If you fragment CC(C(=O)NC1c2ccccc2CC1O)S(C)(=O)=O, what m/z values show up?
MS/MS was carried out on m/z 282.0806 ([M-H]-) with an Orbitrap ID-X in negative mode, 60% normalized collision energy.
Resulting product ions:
(41.9981;38)(CNO-)  (63.9620;50)(O2S-)  (78.9854;100)(CH3O2S-)  (91.9933;7)(C2H4O2S-)  (107.0168;29)(C3H7O2S-)  (128.0502;6)(C9H6N-)  (130.0419;12)(C9H6O-)  (146.0606;22)(C9H8NO-)
